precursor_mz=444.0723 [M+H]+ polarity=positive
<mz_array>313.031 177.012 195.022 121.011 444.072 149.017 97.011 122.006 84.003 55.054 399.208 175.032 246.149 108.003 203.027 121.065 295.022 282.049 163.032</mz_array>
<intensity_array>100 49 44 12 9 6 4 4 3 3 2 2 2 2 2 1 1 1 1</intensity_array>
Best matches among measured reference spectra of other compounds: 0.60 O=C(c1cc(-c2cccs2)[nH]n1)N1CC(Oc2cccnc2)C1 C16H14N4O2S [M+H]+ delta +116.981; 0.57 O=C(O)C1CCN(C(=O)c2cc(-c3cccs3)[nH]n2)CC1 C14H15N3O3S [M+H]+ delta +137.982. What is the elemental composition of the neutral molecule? C17H21N3O5S3. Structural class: Organic acids and derivatives > Carboxylic acids and derivatives > Carboxylic acid derivatives. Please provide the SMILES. CN(C(=O)c1cc(-c2cccs2)n(C2CCS(=O)(=O)C2)n1)C1CCS(=O)(=O)C1. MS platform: Orbitrap ID-X. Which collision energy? stepped or merged NCE 20/30/60.
